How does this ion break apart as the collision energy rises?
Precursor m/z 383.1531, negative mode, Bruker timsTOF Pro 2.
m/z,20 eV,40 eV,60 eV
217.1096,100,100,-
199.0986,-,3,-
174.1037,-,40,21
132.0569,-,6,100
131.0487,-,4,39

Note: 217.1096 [C11H13N4O-] is the top peak at low CE, replaced by 132.0569 [C7H6N3-] once the energy is high.
Question: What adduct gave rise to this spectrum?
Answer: [M-H]-
Question: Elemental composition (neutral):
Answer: C20H21FN4O3
Question: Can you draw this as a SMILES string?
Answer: Cc1nc2c(cnn2C(C)C)cc1C(=O)NCC(C(=O)O)c1ccc(F)cc1
